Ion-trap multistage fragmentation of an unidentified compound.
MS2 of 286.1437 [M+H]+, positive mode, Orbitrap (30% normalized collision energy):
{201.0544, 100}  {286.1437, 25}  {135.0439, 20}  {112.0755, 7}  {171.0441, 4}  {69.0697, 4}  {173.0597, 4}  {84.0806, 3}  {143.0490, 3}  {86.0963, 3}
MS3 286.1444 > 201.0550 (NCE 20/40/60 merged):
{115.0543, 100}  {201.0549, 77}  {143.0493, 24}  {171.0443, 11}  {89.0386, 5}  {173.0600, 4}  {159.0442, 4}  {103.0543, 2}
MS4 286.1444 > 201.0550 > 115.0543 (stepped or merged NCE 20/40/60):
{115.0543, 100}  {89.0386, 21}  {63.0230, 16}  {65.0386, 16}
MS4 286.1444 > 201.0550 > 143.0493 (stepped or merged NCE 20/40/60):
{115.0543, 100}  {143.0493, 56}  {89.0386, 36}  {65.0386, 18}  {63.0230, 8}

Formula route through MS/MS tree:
C17H20NO3+ -(C5H11N)-> C12H9O3+ -(C3H2O3)-> C9H7+
C17H20NO3+ -(C5H11N)-> C12H9O3+ -(C2H2O2)-> C10H7O+
What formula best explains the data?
C17H19NO3
Title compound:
piperine
Structural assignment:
O=C(C=CC=Cc1ccc2c(c1)OCO2)N1CCCCC1
